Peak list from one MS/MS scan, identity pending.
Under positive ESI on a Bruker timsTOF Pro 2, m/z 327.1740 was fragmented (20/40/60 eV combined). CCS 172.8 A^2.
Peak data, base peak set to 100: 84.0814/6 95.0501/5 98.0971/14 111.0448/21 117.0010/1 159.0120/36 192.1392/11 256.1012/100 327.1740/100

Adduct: [M+H]+
Neutral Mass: 326.1664
Diagnostic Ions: 84.0814 = tetrahydropyridinium (piperidine type)
Formula: C16H26N2O3S
Smiles: Cc1cc(S(=O)(=O)N2CCC(CN3CCCC3)CC2)c(C)o1
Name: 1-[(2,5-dimethylfuran-3-yl)sulfonyl]-4-[(pyrrolidin-1-yl)methyl]piperidine
